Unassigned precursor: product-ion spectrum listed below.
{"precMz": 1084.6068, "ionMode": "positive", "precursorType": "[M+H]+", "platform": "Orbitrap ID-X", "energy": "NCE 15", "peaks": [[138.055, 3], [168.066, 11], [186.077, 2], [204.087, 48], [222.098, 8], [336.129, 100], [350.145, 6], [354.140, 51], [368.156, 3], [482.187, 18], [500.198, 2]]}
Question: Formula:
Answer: C55H89NO20
Question: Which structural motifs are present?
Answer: ester, amide, alcohol, glycoside
Question: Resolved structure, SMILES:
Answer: CC(=O)NC1C(OC2CCC3(C)C(CCC4(C)C3CC=C3C5CC(C)(C)CCC5(C(=O)OC5OCC(O)C(O)C5O)CCC34C)C2(C)C)OC(COC2OC(C)C(O)C(OC3OC(C)C(O)C(O)C3O)C2O)C(O)C1O
